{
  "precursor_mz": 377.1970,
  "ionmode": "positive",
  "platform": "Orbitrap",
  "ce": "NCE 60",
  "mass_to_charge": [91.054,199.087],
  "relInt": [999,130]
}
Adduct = [M+H]+
Candidate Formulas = C22H24N4O2 (-0.5 ppm), C16H31F3O4S (+0.6 ppm), C13H26FN8O2P (-0.8 ppm), C17H27F3N4S (-3.0 ppm), C21H28O6 (+3.0 ppm); 34 CHNOPSFCl formulas within 5 ppm
Formula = C22H24N4O2
Fragments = 199.087 C12H11N2O+; 91.054 C7H7+
Rdbe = 13
Smiles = Cc1cccc(C)c1NC(=O)CNC(=O)c1cnn(Cc2ccccc2)c1C
